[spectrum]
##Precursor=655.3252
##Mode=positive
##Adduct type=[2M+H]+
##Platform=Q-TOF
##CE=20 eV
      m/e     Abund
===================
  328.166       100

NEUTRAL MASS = 327.1583
FORMULA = C18H21N3O3
FRAGMENTS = 328.166 C18H22N3O3+
RDBE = 10
